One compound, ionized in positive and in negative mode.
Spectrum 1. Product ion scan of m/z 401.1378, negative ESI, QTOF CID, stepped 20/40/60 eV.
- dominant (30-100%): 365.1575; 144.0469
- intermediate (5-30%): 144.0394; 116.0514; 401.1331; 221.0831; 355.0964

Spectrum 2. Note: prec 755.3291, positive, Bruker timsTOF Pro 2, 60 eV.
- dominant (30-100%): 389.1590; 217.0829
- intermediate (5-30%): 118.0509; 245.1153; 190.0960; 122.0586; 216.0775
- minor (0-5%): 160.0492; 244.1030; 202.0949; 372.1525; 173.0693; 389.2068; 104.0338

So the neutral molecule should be 366.1684 from 401.1378 as [M+Cl]-, 366.1699 from 755.3291 as [2M+Na]+.
- Molecular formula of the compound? C20H22N4O3
- Major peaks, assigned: from the [M+Cl]- precursor, 365.1575 C20H21N4O3-
- Propose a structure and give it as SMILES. C1(NC(=O)C(C)Oc2cnc3ccccc3c2)CCOC1c1nccn1C
